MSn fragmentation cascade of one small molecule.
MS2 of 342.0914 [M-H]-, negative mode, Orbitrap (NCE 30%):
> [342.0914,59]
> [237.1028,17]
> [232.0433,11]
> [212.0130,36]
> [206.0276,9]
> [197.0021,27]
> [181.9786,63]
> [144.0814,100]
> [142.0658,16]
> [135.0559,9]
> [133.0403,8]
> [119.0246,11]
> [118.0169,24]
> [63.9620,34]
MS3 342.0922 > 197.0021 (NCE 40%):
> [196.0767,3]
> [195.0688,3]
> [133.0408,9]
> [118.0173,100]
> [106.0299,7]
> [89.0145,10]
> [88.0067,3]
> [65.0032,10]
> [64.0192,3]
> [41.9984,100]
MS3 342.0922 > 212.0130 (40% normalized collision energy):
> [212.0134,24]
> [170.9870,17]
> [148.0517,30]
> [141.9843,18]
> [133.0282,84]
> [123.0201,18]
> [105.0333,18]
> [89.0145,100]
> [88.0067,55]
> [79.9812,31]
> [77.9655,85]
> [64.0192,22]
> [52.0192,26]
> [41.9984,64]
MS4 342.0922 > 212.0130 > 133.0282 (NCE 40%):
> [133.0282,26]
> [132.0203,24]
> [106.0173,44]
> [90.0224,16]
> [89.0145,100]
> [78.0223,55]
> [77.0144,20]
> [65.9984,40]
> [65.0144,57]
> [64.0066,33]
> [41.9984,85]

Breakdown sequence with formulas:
C17H16N3O3S- -(C10H11N)-> C7H5N2O3S-
C17H16N3O3S- -(C10H10)-> C7H6N3O3S-
FORMULA	C17H17N3O3S
SMILES	Cc1ccc2c(c1)CCC2NS(=O)(=O)c1cnc2onc(C)c2c1
